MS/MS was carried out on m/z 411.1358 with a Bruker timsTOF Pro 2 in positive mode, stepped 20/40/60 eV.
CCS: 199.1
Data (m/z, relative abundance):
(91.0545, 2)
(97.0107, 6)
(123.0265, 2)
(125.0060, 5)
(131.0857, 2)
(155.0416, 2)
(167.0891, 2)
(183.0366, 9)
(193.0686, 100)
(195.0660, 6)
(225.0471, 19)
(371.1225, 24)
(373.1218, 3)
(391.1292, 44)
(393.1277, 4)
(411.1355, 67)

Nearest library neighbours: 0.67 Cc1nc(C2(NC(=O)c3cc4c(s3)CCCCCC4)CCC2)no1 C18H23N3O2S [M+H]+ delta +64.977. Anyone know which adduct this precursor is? [M+H]+. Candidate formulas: C20H24FO6P (-2.3 ppm), C20H21F3N2O2S (+2.3 ppm), C11H18F3N10O2P (-4.6 ppm), C11H27FN4O7S2 (-4.9 ppm), C25H21F3S (-7.5 ppm); 207 CHNOPSFCl formulas within 10 ppm. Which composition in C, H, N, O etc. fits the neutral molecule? C20H21F3N2O2S. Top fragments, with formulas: 393.1277 C20H20F3N2OS+, 391.1292 C20H21F2N2O2S+, 371.1225 C20H20FN2O2S+, 225.0471 C10H7F2N2O2+, 193.0686 C11H13OS+, 183.0366 C8H5F2N2O+, 125.0060 C6H5OS+, 97.0107 C5H5S+. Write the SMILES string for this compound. CC(=O)Nc1ccc(NC(=O)c2cc3c(s2)CCCCCC3)c(C(F)(F)F)c1.
